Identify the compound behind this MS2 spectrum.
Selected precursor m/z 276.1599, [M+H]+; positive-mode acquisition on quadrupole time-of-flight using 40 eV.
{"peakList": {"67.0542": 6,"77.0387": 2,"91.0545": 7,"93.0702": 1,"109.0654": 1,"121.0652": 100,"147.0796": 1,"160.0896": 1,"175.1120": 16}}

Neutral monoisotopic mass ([M+H]+): 276.1599 - 1.0073 = 275.1526 Da
formula_candidates=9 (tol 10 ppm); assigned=C16H21NO3; error=+1.7 ppm; rdbe=7
Assign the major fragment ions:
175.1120 C12H15O+, loss of C4H7NO2
121.0652 C8H9O+, loss of C8H13NO2
91.0545 C7H7+, loss of C9H15NO3
67.0542 C5H7+, loss of C11H15NO3
Cleavage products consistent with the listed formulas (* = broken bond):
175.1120 *C1(c2cccc(OC)c2)CCCC1
67.0542 *C1(*)CCCC1
It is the C16H21NO3 compound drawn as COc1cccc(C2(C(=O)N3CC(O)C3)CCCC2)c1.
